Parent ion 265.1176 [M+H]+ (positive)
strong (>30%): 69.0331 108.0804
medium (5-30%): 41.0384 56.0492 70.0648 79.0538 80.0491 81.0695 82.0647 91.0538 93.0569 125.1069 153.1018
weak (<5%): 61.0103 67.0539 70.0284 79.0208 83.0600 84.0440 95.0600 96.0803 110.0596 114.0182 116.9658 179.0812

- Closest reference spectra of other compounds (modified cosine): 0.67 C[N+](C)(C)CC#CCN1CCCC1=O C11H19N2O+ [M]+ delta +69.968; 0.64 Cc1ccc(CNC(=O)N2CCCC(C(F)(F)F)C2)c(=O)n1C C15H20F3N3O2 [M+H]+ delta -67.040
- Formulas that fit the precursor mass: C14H17FN2S (+2.6 ppm), C13H16N2O4 (-2.6 ppm), C13H19ClF2O (+4.1 ppm), C12H19F2O2P (+4.7 ppm); 9 CHNOPSFCl formulas within 5 ppm
- what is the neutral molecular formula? C13H16N2O4
- Peak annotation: 108.0804 C7H10N+; 69.0331 C4H5O+; 41.0384 C3H5+
- Predicted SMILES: O=C(O)c1ncoc1C1CCCN(C(=O)C2CC2)C1
- Which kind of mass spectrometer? Orbitrap ID-X
- Collision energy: NCE 60
